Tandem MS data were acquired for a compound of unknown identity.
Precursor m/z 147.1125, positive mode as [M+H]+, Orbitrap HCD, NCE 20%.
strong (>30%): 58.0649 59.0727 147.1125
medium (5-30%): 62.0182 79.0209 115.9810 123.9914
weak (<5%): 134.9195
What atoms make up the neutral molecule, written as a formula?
C6H15N2O2+
Predicted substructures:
carboxylic acid
Any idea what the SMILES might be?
[N+](C)(C)(C)NCCC(=O)O
What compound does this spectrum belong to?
Mildronate
